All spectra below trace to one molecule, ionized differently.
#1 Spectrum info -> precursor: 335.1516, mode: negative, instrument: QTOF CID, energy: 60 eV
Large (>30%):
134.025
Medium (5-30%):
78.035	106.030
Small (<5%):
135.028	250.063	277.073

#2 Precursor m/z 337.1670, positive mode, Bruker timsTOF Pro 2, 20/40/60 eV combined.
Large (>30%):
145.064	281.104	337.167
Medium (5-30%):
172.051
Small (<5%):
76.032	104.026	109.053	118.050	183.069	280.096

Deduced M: 336.1589 from 335.1516 as [M-H]-, 336.1597 from 337.1670 as [M+H]+.
FORMULA	C19H20N4O2
FRAGMENTS	from the [M-H]- precursor, 277.073 C15H9N4O2-; 134.025 C7H4NO2-; 106.030 C6H4NO-; 78.035 C5H4N-
SMILES	CCC(C)Oc1ccc(NC(=O)c2ccc(-n3cnnc3)cc2)cc1
